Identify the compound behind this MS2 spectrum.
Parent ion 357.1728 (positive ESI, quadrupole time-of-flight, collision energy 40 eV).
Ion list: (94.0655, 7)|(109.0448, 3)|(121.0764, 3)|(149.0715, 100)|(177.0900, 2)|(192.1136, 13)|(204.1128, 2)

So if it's [M+H]+, the molecule itself is 357.1728 - 1.0073 = 356.1655 Da.
63 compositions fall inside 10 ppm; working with C19H21FN4O2 (+1.9 ppm; RDBE 11).
Here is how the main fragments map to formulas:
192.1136 C10H14N3O+, loss of C9H8FNO
149.0715 C8H9N2O+, loss of C11H13FN2O
121.0764 C7H9N2+, loss of C12H13FN2O2
Formula C19H21FN4O2 - structure CN(C)c1ccc(C(=O)NC2CCN(Cc3ccc(F)cc3)C2=O)cn1.
FYI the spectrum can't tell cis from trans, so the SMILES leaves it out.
